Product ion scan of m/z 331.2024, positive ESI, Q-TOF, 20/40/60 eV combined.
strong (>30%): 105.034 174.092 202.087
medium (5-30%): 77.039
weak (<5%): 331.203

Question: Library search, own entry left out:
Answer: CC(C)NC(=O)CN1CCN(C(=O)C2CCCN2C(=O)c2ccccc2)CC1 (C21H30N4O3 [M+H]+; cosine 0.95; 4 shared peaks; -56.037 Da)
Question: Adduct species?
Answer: [M+H]+
Question: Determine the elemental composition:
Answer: C19H26N2O3
Question: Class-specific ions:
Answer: 105.034 = benzoyl; 77.039 = phenyl
Question: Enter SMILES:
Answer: CCC(NC(=O)C1CCCN1C(=O)c1ccccc1)C1CCCO1
